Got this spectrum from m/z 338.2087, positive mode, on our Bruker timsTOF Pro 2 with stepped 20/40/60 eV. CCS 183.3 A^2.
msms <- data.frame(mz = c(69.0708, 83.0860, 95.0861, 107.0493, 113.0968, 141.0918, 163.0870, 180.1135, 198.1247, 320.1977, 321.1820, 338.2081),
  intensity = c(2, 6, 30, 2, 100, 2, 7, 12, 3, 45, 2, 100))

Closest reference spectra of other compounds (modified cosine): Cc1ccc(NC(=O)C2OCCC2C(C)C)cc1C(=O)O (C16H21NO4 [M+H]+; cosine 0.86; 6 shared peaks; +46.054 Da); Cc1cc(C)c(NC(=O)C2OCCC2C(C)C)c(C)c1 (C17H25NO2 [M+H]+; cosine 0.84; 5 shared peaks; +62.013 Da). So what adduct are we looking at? [M+H]+. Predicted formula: C17H27N3O4. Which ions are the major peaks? 320.1977 C17H26N3O3+; 113.0968 C7H13O+; 95.0861 C7H11+. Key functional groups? amide; alcohol. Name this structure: 4-ethyl-N-{[(1R,2R,4S)-2-hydroxy-4-(3-methyl-1,2,4-oxadiazol-5-yl)cyclopentyl]methyl}oxane-4-carboxamide. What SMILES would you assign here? CCC1(C(=O)NCC2CC(c3nc(C)no3)CC2O)CCOCC1.
